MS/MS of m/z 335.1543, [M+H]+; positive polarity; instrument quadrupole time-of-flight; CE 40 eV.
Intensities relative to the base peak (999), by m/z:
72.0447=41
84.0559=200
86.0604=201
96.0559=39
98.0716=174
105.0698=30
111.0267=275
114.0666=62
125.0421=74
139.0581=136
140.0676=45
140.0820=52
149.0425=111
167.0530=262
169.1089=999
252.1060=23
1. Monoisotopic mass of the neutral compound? 334.1463
2. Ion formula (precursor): C16H23N4O2S+
3. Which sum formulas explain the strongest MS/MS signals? 169.1089 C7H13N4O+, 167.0530 C9H11OS+, 149.0425 C9H9S+, 139.0581 C8H11S+, 111.0267 C6H7S+, 98.0716 C4H8N3+, 86.0604 C4H8NO+, 84.0559 C3H6N3+
4. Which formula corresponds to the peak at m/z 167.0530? C9H11OS+
5. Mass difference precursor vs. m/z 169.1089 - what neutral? C9H10OS
6. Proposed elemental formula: C16H22N4O2S
7. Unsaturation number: 8
8. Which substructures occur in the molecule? amide, morpholine, thiophene
9. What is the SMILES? Cc1ccc(CCCC(=O)N2CCOC(c3nncn3C)C2)s1
